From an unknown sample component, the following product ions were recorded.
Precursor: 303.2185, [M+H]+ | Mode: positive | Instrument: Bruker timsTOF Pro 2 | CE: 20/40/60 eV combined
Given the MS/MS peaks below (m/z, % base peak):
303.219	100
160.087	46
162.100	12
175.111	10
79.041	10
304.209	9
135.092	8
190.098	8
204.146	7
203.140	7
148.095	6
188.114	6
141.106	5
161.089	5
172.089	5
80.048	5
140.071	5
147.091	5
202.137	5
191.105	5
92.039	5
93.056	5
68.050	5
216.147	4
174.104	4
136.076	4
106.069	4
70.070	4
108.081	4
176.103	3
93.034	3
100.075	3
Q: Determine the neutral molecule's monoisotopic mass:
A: 302.2107
Q: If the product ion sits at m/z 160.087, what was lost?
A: C8H17NO
Q: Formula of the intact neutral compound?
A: C17H26N4O
Q: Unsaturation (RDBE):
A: 7
Q: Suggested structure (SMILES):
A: n1c(C)cc(N2CCCC2CN2CCOCC2)nc1C1CC1
